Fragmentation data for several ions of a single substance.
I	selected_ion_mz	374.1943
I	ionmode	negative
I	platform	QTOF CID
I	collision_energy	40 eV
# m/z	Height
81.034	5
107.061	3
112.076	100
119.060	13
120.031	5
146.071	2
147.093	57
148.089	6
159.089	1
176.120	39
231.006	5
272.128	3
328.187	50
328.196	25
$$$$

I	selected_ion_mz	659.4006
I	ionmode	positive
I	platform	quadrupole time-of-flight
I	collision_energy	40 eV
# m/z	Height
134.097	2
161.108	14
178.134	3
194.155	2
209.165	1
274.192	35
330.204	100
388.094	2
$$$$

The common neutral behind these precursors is 329.1961 from 374.1943 as [M+HCOO]-; 329.1967 from 659.4006 as [2M+H]+.
formula: C16H23N7O
fragments: from the [M+HCOO]- precursor, 328.187 C16H22N7O-, 120.031 C4H2N5-, 119.060 C7H7N2-, 112.076 C6H10NO-, 81.034 C5H5O-
smiles: CC1CC(CNC(=O)CC2CCC2)CN1c1ccc2nnnn2n1
